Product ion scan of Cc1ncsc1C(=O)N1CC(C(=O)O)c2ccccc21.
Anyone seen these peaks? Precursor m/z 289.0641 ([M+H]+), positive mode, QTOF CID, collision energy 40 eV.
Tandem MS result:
289.065 20
162.056 8
144.045 8
134.060 23
126.001 95
118.066 100
116.050 23
100.022 18
99.014 27
98.006 28
91.055 8
70.995 32
